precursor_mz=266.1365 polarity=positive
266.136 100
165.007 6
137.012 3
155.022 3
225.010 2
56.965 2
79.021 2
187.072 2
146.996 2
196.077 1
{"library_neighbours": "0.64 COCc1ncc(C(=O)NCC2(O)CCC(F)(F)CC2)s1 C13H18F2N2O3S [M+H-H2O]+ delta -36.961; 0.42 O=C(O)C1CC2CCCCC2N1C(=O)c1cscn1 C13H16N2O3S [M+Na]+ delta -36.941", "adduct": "[M+Na]+", "candidate_formulas": "C12H21NO4 (+0.9 ppm), C13H17N5 (-4.6 ppm)", "formula": "C12H21NO4", "rdbe": "3", "class": "Fatty Acyls / Fatty acids and conjugates", "groups": "carboxylic acid, amide, ketone", "smiles": "CC(=O)NC(C)C(=O)CCCCC(C)C(=O)O", "instrument": "Orbitrap ID-X", "collision_energy": "merged NCE 20/30/60"}
